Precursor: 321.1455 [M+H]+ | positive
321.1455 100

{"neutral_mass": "320.1386", "candidate_formulas": "C11H23F3N2O3S (+0.2 ppm), C9H17F5N6O (-0.6 ppm), C17H16N6O (-1.0 ppm), C16H20N2O5 (+3.1 ppm); 22 CHNOPSFCl formulas within 5 ppm", "formula": "C17H16N6O", "smiles": "c1ccc2oc(C3CCCN(c4ccc5nncn5n4)C3)nc2c1", "instrument": "Orbitrap ID-X", "collision_energy": "NCE 20"}
